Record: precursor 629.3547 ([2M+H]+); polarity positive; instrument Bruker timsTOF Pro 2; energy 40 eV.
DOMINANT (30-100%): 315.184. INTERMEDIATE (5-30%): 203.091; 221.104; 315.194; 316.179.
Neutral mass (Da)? 314.1743
Top-ranked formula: C17H22N4O2
Peak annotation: 221.104 C10H13N4O2+, 203.091 C10H11N4O+
Which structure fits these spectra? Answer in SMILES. N1(C(=O)c2ccnc3c2ncn3C)CCOC2(CCCCC2)C1
